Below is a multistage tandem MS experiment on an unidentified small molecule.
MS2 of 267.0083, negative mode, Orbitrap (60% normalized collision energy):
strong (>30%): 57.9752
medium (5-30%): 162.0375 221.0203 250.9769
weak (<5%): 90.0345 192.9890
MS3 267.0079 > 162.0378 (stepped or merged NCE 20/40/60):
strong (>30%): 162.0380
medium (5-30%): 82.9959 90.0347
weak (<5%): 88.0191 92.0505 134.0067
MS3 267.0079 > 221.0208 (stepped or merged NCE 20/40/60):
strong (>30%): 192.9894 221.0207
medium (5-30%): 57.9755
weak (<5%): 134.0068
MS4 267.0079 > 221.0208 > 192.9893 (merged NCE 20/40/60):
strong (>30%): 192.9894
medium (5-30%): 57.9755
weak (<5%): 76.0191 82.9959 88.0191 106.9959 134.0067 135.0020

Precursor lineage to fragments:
C11H11N2S3- -(CH2S)-> C10H9N2S2- -(C2H4)-> C8H5N2S2-
1. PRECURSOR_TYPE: [M-H]-
2. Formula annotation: C11H12N2S3
3. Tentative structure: CSc1nc2sc3c(c2c(=S)[nH]1)CCCC3
